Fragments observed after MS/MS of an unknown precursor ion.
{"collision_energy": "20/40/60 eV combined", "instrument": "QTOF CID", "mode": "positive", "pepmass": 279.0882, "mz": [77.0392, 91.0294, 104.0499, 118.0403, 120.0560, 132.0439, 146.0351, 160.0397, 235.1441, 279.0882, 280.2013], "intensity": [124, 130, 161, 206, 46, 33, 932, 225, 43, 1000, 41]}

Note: [M+H-NH3]+ assumed; M = 279.0882 + 16.0193 = 295.1075 Da.
Formula: C15H13N5O2, +1.9 ppm, RDBE 12 (one of 29 candidates at 10 ppm).
Key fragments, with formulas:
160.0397 C9H6NO2+, loss of C6H5N3
146.0351 C7H4N3O+, loss of C8H7NO
118.0403 C6H4N3+, loss of C9H7NO2
104.0499 C7H6N+, loss of C8H5N3O2
77.0392 C6H5+, loss of C9H6N4O2; phenyl
It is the C15H13N5O2 compound drawn as Cc1cccc(NC(=O)c2cn3cccnc3n2)c1C(N)=O.
